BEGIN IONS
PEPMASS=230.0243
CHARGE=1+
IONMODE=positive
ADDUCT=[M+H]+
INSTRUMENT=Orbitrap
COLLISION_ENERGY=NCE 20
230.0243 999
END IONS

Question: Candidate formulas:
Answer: C8H3N7S (-0.2 ppm), C10H6F3NS (-1.2 ppm), C9H9Cl2N3 (-1.4 ppm), C6H12ClNO4S (-2.3 ppm), C7H13ClFNS2 (+3.6 ppm); 10 CHNOPSFCl formulas within 5 ppm
Question: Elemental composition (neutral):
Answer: C9H9Cl2N3
Question: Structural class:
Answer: Halobenzenes
Question: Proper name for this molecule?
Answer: clonidine
Question: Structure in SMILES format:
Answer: Clc1cccc(Cl)c1NC1=NCCN1
